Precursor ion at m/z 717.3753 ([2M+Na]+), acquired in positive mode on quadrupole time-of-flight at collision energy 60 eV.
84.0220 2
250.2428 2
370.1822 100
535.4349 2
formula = C15H24F3N5O
smiles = CCn1nc(C)c(C(=O)NC(C)C2CCN(CC(F)(F)F)CC2)n1
